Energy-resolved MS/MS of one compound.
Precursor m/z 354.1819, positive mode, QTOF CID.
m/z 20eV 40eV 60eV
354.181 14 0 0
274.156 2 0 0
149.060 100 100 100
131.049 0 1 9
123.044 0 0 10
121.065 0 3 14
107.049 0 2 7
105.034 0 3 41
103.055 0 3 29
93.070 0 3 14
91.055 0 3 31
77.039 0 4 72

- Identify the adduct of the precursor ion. [M+H]+
- Which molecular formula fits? C20H23N3O3
- Annotation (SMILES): CN1C(=O)CC(CNCc2cccc3c2OCCO3)C1c1ccncc1
